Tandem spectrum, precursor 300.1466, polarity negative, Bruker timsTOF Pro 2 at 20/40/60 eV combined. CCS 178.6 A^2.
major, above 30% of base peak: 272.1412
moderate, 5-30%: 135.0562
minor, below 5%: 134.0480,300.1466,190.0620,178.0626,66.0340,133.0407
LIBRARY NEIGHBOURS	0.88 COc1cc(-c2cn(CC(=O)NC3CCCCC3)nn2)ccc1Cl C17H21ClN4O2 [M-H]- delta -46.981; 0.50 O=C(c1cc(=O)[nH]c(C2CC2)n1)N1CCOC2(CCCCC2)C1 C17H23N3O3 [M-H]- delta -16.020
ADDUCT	[M-H]-
FORMULA	C15H19N5O2
PRECURSOR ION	C15H18N5O2-
FRAGMENTS	272.1412 C15H18N3O2-, 135.0562 C7H7N2O-
NEUTRAL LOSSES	N2 (nitrogen) to 272.1412
SMILES	CC1(C2CCN(C(=O)c3cc(=O)[nH]c(C4CC4)n3)CC2)N=N1
NAME	2-cyclopropyl-6-[4-(3-methyl-3H-diazirin-3-yl)piperidine-1-carbonyl]-3,4-dihydropyrimidin-4-one
